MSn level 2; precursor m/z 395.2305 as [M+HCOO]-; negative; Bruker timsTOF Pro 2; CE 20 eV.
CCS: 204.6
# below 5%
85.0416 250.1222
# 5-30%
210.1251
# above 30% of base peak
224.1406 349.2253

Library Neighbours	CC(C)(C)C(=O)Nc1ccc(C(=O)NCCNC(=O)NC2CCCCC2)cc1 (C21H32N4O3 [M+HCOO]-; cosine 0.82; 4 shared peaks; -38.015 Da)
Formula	C18H30N4O3
Smiles	CCC(CC)c1cc(C(=O)NCCNC(=O)NC2CCCCC2)on1
